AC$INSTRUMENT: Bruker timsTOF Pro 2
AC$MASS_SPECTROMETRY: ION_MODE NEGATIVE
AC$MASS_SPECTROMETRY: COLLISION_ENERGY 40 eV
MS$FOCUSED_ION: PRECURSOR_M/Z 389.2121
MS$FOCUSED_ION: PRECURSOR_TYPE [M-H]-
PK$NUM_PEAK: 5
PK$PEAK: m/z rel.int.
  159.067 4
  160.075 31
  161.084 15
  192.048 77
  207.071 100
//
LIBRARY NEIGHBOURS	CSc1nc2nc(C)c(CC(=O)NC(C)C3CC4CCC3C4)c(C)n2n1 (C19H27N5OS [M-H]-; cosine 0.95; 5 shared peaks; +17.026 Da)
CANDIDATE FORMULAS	C19H30N6OS (-2.1 ppm), C22H26N6O (+6.6 ppm), C18H31FN2O6 (+7.1 ppm), C23H34O3S (-8.9 ppm); 62 CHNOPSFCl formulas within 10 ppm
FORMULA	C19H30N6OS
FRAGMENTS	207.071 C9H11N4S-; 161.084 C8H9N4-; 159.067 C8H7N4-
GROUPS	amide; tertiary amine; thioether; piperidine; pyrimidine
SMILES	CSc1nc2nc(C)c(CC(=O)NCCCN3CCCCC3C)c(C)n2n1
